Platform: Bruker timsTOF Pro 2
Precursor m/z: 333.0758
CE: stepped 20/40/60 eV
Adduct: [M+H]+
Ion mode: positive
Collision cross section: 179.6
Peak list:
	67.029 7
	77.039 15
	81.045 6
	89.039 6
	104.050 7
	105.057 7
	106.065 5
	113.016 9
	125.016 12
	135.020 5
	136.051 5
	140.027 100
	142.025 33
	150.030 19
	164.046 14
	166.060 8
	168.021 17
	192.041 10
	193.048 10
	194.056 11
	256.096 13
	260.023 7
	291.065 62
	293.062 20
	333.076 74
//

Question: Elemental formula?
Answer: C15H13ClN4O3
Question: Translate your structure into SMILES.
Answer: Cc1cc(Cl)ccc1NC(=O)c1nn(C)c(=O)c2noc(C)c12
